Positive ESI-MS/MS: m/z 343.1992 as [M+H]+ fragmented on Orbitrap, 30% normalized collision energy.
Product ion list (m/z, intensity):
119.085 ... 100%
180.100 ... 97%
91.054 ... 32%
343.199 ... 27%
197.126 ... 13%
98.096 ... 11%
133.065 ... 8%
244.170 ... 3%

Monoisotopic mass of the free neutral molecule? 342.1919. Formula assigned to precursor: C18H26F3N2O+. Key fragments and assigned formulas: 244.170 C16H22NO+, 197.126 C8H16F3N2+, 180.100 C8H13F3N+, 133.065 C9H9O+, 119.085 C9H11+, 98.096 C6H12N+, 91.054 C7H7+. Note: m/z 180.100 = C8H13F3N+. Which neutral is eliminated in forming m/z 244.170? C2H4F3N. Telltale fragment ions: 91.054 = benzyl/tropylium. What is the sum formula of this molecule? C18H25F3N2O. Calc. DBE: 6. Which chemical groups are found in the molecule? amide, tertiary amine, benzene ring, piperidine, trifluoromethyl. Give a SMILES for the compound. CCC(C(=O)NCC1CCN(CC(F)(F)F)CC1)c1ccccc1.
